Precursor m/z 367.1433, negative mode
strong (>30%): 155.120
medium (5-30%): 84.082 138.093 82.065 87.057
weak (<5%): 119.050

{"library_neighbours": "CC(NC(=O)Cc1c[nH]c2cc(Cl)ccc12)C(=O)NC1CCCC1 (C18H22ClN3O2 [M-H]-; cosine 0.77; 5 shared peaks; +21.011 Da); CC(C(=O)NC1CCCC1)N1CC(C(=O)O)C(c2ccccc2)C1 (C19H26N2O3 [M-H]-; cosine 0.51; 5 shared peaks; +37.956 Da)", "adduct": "[M+HCOO]-", "candidate_formulas": "C17H23ClN2O2 (+0.9 ppm), C10H17F3N8O (-8.2 ppm), C15H22ClF3N2 (+8.5 ppm), C20H19FN2O (-9.5 ppm); 38 CHNOPSFCl formulas within 10 ppm", "formula": "C17H23ClN2O2", "fragments": "155.120 C8H15N2O-; 138.093 C8H12NO-; 84.082 C5H10N-", "rdbe": "7", "smiles": "C(C)(NC(=O)CCc1ccccc1Cl)C(=O)NC1CCCC1", "instrument": "Bruker timsTOF Pro 2", "collision_energy": "60 eV", "ccs": "188.4"}
